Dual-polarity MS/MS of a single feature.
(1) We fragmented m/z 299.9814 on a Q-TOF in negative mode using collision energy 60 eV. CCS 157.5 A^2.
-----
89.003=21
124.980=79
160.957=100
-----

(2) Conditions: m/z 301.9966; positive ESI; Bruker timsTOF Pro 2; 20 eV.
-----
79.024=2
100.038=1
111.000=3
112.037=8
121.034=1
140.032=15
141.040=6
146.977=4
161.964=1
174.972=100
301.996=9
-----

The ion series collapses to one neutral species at 300.9887 from 299.9814 as [M-H]-, 300.9893 from 301.9966 as [M+H]+.
Molecular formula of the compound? C10H8Cl2F3NO2. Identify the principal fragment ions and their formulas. from the [M+H]+ precursor, 141.040 C4H6F3NO+, 140.032 C4H5F3NO+, 112.037 C3H5F3N+. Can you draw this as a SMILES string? O=C(COc1cc(Cl)ccc1Cl)NCC(F)(F)F.
